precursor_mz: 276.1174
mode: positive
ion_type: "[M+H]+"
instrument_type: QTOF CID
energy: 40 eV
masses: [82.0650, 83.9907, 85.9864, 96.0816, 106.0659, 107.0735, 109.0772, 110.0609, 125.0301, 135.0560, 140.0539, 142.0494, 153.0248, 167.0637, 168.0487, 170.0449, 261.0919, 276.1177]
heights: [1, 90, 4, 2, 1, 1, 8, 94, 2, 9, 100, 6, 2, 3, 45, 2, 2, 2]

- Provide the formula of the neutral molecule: C14H17N3OS
- Compound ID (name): 2-tert-butyl-N-(2-methylpyridin-4-yl)-1,3-thiazole-5-carboxamide
- Molecular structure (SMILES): Cc1cc(NC(=O)c2cnc(C(C)(C)C)s2)ccn1
